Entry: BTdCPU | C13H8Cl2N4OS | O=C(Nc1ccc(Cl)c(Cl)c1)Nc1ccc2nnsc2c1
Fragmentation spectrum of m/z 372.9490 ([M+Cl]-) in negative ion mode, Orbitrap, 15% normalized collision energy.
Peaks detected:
major (above 30% of base peak):
150.0127 / 304.9113 / 336.9709
